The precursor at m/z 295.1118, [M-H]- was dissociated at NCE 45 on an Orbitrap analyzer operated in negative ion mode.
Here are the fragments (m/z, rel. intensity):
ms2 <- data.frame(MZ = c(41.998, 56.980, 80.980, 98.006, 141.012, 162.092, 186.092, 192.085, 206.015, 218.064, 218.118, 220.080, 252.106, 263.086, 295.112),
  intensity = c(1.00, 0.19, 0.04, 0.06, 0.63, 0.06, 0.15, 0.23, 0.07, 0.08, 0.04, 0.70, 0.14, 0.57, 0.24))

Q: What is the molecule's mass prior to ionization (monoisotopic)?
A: 296.1195
Q: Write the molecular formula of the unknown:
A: C14H20N2O3S
Q: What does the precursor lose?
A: CH4O (methanol) to 263.086
Q: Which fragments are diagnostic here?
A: 41.998 = cyanate
Q: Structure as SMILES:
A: COC1(C(=O)Nc2csc(C(N)=O)c2)CCCCCC1
